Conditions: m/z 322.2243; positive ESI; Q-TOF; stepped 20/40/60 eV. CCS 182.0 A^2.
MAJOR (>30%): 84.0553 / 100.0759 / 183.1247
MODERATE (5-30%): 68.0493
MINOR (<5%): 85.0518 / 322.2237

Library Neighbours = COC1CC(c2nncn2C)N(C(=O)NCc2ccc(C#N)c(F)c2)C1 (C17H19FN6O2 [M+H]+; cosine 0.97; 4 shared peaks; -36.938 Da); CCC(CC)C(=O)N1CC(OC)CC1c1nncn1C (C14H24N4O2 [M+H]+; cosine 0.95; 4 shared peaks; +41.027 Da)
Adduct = [M+H]+
Neutral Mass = 321.2165
Candidate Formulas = C16H27N5O2 (+1.7 ppm), C15H32ClN3O2 (-4.0 ppm), C11H28ClN9 (+4.4 ppm), C15H31NO6 (+5.9 ppm), C14H26F3N5 (+9.3 ppm); 10 CHNOPSFCl formulas within 10 ppm
Formula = C16H27N5O2
Smiles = COC1CC(c2nncn2C)N(C(=O)NC(C)C2CCCC2)C1
Name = (2S,4R)-N-[(1S)-1-cyclopentylethyl]-4-methoxy-2-(4-methyl-4H-1,2,4-triazol-3-yl)pyrrolidine-1-carboxamide
